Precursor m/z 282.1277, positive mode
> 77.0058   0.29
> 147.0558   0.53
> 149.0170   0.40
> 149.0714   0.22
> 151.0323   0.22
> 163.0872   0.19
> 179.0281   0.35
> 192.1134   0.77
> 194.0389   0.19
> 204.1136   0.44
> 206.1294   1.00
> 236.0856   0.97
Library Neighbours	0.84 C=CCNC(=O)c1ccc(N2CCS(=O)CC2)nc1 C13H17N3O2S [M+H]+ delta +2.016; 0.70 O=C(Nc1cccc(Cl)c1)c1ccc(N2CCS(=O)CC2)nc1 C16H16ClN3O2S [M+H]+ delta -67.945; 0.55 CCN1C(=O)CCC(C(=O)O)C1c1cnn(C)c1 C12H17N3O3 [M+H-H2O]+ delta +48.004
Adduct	[M+H]+
Formula	C13H19N3O2S
Fragments	236.0856 C11H14N3OS+; 206.1294 C11H16N3O+; 204.1136 C11H14N3O+; 192.1134 C10H14N3O+; 179.0281 C8H7N2OS+; 149.0170 C7H5N2S+; 147.0558 C8H7N2O+; 77.0058 C2H5OS+
Groups	amide, pyridine
Smiles	N(CCC)C(=O)c1ccc(N2CCS(=O)CC2)nc1
Name	6-(1-oxo-1lambda4-thiomorpholin-4-yl)-N-propylpyridine-3-carboxamide
Instrument	Bruker timsTOF Pro 2
Collision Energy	40 eV
Ccs	169.5
